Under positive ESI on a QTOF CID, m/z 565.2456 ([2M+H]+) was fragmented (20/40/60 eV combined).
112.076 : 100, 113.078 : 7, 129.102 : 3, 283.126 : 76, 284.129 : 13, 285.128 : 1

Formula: C14H16F2N2O2
Rdbe: 7
Groups: amide, lactam, benzene ring, aryl fluoride
Smiles: CN1CCC(NC(=O)Cc2cccc(F)c2F)CC1=O
